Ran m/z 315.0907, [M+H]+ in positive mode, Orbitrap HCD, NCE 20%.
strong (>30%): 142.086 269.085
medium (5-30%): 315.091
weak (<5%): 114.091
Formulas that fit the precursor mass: C14H16ClFN2O3 (+0.2 ppm), C15H14N4O2S (-1.0 ppm), C10H14F4N4OS (+3.1 ppm), C8H16F5N2O3P (+4.9 ppm); 30 CHNOPSFCl formulas within 5 ppm. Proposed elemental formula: C14H16ClFN2O3. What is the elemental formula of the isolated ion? C14H17ClFN2O3+. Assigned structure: CC1(C(=O)O)CCCN1CC(=O)Nc1ccc(F)cc1Cl.
